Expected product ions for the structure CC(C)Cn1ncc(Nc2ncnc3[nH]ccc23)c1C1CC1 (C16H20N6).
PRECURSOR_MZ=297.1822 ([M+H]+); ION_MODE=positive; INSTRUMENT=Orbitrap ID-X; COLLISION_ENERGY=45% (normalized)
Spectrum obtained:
- tall (over 30%): 57.070 [C4H9+], 107.060 [C6H7N2+], 135.066 [C6H7N4+], 197.082, 212.081 [C10H8N6+], 224.093 [C12H10N5+], 241.120 [C12H13N6+], 297.183 [C16H21N6+]
